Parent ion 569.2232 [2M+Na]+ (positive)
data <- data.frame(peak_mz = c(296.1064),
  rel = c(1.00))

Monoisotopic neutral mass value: 273.1165
Determine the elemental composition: C16H16FNO2
MS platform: Bruker timsTOF Pro 2
CE: stepped 20/40/60 eV
Collision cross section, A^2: 223.6
